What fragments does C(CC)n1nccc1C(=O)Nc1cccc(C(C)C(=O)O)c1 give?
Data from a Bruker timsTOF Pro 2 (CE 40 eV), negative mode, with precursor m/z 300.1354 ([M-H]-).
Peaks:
```
82.0655 / 100
67.0290 / 38 [C3H3N2-]
256.1449 / 24 [C15H18N3O-]
146.0596 / 21 [C9H8NO-]
119.0475 / 7
254.1275 / 6 [C15H16N3O-]
131.0396 / 3
```
